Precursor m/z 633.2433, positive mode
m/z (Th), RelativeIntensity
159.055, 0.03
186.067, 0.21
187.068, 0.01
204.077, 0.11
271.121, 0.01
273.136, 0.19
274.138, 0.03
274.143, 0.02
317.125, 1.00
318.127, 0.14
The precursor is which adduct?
[2M+H]+
What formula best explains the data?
C15H16N4O4
Peak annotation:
317.125 C15H17N4O4+; 273.136 C14H17N4O2+; 186.067 C10H8N3O+
Proposed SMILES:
Cc1cc(-n2cncn2)ccc1C(=O)N1CCOCC1C(=O)O
Instrument:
Bruker timsTOF Pro 2
Energy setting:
60 eV
CCS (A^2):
237.1
